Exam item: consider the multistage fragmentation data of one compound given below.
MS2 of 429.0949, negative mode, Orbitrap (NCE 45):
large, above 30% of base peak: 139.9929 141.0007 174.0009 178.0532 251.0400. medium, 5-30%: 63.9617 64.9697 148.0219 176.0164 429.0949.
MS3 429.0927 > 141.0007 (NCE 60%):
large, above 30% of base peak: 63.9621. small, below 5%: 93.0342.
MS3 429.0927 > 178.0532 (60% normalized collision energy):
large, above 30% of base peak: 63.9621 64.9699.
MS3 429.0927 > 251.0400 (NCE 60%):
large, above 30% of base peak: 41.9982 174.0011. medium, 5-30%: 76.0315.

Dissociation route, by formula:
C21H21N2O4S2- -(C15H16N2O2S)-> C6H5O2S-
C21H21N2O4S2- -(C15H9NOS)-> C6H12NO3S-
C21H21N2O4S2- -(C9H10N2S)-> C12H11O4S-
{"adduct": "[M-H]-", "formula": "C21H22N2O4S2", "class": "Benzenoids > Benzene and substituted derivatives > Benzenesulfonamides", "smiles": "CN(CC1CCCO1)S(=O)(=O)c1ccc(C(=O)Nc2ccc3sccc3c2)cc1"}
